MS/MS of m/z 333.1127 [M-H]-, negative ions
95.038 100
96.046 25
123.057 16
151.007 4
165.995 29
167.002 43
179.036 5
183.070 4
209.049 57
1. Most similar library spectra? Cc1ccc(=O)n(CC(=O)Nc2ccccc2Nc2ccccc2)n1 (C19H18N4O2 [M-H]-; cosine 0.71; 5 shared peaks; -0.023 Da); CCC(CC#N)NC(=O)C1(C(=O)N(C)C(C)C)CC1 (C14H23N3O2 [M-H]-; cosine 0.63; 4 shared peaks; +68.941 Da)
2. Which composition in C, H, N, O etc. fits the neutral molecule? C16H19ClN4O2
3. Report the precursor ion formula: C16H18ClN4O2-
4. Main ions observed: 209.049 C10H10ClN2O-, 183.070 C9H12ClN2-, 167.002 C7H4ClN2O-, 165.995 C7H3ClN2O-, 151.007 C7H4ClN2-, 123.057 C6H7N2O-
5. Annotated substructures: amide, aniline nitrogen, benzene ring, aryl chloride
6. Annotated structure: n1(CC(=O)Nc2cc(Cl)ccc2NCCC)nc(C)ccc1=O
7. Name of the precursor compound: N-[5-chloro-2-(propylamino)phenyl]-2-(3-methyl-6-oxo-1,6-dihydropyridazin-1-yl)acetamide
8. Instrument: Bruker timsTOF Pro 2
9. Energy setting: 40 eV
10. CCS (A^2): 179.9
